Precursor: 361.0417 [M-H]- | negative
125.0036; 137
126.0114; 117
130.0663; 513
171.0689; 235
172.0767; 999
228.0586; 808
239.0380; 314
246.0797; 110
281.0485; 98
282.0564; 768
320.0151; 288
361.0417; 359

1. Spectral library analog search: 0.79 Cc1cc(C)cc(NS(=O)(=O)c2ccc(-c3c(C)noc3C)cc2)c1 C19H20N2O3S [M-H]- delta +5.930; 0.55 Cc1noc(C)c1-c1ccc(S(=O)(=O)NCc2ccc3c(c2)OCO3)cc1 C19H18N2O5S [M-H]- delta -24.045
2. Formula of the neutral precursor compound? C17H15ClN2O3S
3. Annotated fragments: 172.0767 C11H10NO-; 130.0663 C9H8N-; 126.0114 C6H5ClN-
4. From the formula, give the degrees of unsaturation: 11
5. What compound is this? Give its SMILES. Cc1noc(C)c1-c1ccc(S(=O)(=O)Nc2ccc(Cl)cc2)cc1
6. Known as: N-(4-CHLOROPHENYL)-4-(3,5-DIMETHYL-1,2-OXAZOL-4-YL)BENZENE-1-SULFONAMIDE
7. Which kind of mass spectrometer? Orbitrap ID-X, MSn scans merged into one pseudo-MS2
8. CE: stepped or merged NCE 20/40/45/60
